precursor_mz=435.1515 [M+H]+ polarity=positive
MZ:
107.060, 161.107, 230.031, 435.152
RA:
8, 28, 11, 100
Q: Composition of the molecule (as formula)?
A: C20H26N4O3S2
Q: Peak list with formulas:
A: 230.031 C9H12NO2S2+; 161.107 C10H13N2+; 107.060 C6H7N2+
Q: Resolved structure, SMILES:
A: C1CC(NC(=O)C2CCCCN2S(=O)(=O)c2cccs2)CCN1c1ccccn1
Q: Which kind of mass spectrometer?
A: Orbitrap ID-X
Q: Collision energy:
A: NCE 20%
